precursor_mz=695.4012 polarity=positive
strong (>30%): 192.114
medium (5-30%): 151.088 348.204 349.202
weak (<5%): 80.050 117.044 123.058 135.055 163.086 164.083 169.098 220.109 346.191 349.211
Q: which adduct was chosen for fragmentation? [2M+H]+
Neutral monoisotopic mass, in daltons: 347.1957
Candidate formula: C17H25N5O3
Which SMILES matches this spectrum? CCOc1ncnc2c1CN(CC(=O)NC1CCCCNC1=O)CC2
MS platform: Bruker timsTOF Pro 2
Which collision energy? 60 eV
Collision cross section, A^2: 257.3
